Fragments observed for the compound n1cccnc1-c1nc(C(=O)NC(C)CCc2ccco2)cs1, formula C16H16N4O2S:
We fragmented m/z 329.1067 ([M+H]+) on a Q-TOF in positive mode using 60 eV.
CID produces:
**+++ (above 30% of base peak)** 162.0126	123.0015	190.0086	81.0337	79.0293
**++ (5-30%)** 135.0015	118.0404
**+ (below 5%)** 107.9907	192.0044	130.0406	77.0389
